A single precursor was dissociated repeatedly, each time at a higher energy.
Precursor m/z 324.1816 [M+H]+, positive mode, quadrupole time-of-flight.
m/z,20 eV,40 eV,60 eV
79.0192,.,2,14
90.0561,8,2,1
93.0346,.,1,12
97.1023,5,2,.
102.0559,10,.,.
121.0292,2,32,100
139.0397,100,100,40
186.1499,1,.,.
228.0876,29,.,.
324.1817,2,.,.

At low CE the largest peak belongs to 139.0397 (C7H7O3+); by high CE, 121.0292 (C7H5O2+) is largest.
Can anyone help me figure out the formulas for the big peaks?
228.0876 C10H14NO5+; 139.0397 C7H7O3+; 121.0292 C7H5O2+; 102.0559 C4H8NO2+; 93.0346 C6H5O+; 79.0192 C5H3O+
What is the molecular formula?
C17H25NO5
Assigned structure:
Cc1oc(CN(C)C(=O)COC2CCCC(C)C2)cc1C(=O)O
